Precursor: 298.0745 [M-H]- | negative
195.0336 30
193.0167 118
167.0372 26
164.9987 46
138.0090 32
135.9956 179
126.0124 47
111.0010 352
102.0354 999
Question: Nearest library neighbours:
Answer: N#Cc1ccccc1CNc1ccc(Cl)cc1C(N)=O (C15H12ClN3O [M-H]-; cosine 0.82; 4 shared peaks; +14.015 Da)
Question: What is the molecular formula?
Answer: C16H14ClN3O
Question: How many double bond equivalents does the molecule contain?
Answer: 11
Question: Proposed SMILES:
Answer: CNC(=O)c1cc(Cl)ccc1NCc1ccccc1C#N
Question: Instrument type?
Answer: Bruker timsTOF Pro 2
Question: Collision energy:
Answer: 40 eV
Question: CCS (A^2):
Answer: 171.0
